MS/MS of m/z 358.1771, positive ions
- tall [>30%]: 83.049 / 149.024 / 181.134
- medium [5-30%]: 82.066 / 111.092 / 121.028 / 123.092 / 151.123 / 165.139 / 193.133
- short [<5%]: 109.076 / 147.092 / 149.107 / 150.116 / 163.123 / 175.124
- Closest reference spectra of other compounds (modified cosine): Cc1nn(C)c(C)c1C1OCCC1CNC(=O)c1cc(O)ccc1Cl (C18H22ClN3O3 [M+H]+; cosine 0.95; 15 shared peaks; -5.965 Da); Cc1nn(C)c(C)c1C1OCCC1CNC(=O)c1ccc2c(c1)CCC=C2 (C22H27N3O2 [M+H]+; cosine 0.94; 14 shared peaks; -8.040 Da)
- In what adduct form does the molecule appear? [M+H]+
- What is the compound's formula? C19H23N3O4
- Assign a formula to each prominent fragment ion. 193.133 C11H17N2O+; 181.134 C10H17N2O+; 165.139 C10H17N2+; 151.123 C9H15N2+; 149.024 C8H5O3+; 123.092 C7H11N2+; 111.092 C6H11N2+; 83.049 C5H7O+
- Precursor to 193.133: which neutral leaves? C8H7NO3
- What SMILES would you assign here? Cc1nn(C)c(C)c1C1OCCC1CNC(=O)c1ccc2c(c1)OCO2
- Instrument: Bruker timsTOF Pro 2
- CE: 40 eV
- CCS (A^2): 182.6
